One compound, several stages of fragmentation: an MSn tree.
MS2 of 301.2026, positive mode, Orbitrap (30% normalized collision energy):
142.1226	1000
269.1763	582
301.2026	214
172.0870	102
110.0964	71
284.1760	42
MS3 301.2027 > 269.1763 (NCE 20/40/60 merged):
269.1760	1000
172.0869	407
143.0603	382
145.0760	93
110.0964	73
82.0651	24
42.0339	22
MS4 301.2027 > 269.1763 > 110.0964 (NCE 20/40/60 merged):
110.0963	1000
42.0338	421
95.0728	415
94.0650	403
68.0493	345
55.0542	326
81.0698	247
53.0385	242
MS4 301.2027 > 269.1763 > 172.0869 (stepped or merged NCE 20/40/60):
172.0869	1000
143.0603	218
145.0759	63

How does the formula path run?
C17H25N4O+ -(CH4O)-> C16H21N4+ -(C9H9N3)-> C7H12N+
C17H25N4O+ -(CH4O)-> C16H21N4+ -(C6H11N)-> C10H10N3+
adduct: [M+H]+
formula: C17H24N4O
smiles: COCC1(CNc2nc3ccccc3nc2C)CCNCC1
